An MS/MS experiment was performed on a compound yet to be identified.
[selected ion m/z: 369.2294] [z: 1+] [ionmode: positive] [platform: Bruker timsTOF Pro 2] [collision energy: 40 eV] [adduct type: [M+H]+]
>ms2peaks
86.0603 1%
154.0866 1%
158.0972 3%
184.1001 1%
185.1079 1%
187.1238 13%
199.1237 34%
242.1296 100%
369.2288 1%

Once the [M+H]+ adduct is accounted for, M = 369.2294 - 1.0073 = 368.2221 Da.
40 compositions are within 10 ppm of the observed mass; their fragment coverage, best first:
C21H28N4O2 +2.4 ppm, 100%
C19H27F3N4 +9.1 ppm, 99%
C17H24N10 +9.7 ppm, 99%
C11H26F2N10O2 +3.5 ppm, 97%
Coverage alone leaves C21H28N4O2 and C17H24N10 tied. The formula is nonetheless C21H28N4O2 (+2.4 ppm, RDBE 10).
Diagnostic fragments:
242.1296 C14H16N3O+, loss of C7H13NO
199.1237 C13H15N2+, loss of C8H14N2O2
187.1238 C12H15N2+, loss of C9H14N2O2
Possible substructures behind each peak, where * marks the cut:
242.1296 *C(=O)NCc1c(C)nn(-c2ccccc2C)c1C
199.1237 *Cc1c(C)nn(-c2ccccc2C)c1C
187.1238 *c1c(C)nn(-c2ccccc2C)c1C
Structure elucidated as Cc1ccccc1-n1nc(C)c(CNC(=O)N2CC(O)CC2C2CC2)c1C; its formula is C21H28N4O2.
